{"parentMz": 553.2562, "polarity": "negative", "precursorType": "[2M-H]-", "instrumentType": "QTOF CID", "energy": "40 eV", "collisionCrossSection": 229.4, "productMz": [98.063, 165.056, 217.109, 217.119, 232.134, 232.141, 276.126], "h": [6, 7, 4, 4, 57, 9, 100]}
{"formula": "C15H19NO4", "smiles": "COc1cc(C(=O)O)ccc1CCNC(=O)C1CCC1"}
